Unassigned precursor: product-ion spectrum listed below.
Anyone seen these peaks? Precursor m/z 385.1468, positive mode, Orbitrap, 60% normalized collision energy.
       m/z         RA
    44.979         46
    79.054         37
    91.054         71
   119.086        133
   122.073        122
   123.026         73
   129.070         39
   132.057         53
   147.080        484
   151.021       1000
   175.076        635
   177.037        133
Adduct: [M+H]+
Formula: C22H24O4S
Class: Chalcones and dihydrochalcones
Name: Elafibranor
Smiles: CSc1ccc(C(=O)C=Cc2cc(C)c(OC(C)(C)C(=O)O)c(C)c2)cc1
